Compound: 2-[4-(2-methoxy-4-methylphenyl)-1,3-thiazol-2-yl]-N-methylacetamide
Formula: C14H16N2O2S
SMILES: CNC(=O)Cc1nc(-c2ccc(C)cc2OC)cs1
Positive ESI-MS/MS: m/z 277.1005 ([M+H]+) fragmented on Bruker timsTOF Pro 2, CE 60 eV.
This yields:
n;Ion m/z;height;Ion
1;163.022;100;
2;105.070;76;C8H9+
3;135.027;73;
4;145.065;73;
5;91.055;55;C7H7+
6;131.050;45;
7;115.055;37;
8;132.057;32;
9;133.065;28;
10;103.055;26;C8H7+
11;118.066;25;
12;177.037;24;
13;104.062;23;C8H8+
14;160.076;23;
15;149.006;23;
16;184.076;19;
CCS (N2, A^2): 162.0
